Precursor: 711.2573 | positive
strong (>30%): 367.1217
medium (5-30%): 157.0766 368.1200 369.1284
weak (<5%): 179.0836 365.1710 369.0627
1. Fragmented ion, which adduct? [2M+Na]+
2. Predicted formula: C19H18F2N2O2
3. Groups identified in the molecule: amide; lactam; benzene ring; aryl fluoride
4. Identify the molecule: 1-{2,4'-difluoro-2'-methyl-[1,1'-biphenyl]-4-carbonyl}-1,4-diazepan-5-one
5. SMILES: Cc1cc(F)ccc1-c1ccc(C(=O)N2CCNC(=O)CC2)cc1F
6. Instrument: Bruker timsTOF Pro 2
7. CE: 60 eV
8. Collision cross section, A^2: 261.1
